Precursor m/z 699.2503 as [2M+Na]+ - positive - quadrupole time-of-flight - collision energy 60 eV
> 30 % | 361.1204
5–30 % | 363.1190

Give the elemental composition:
C16H22N2O4S
